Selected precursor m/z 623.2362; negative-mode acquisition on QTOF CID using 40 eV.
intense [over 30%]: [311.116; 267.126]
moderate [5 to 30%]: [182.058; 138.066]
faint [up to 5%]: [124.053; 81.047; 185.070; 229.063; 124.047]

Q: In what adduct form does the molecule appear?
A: [2M-H]-
Q: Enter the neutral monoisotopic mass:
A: 312.1222
Q: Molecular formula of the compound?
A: C16H16N4O3
Q: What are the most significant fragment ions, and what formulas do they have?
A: 311.116 C16H15N4O3-; 267.126 C15H15N4O-; 182.058 C7H8N3O3-
Q: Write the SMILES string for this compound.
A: Cc1cc(C(=O)NC(Cc2c[nH]c3ccccc23)C(=O)O)n[nH]1
Q: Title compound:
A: 3-(1H-indol-3-yl)-2-[(5-methyl-1H-pyrazol-3-yl)formamido]propanoic acid
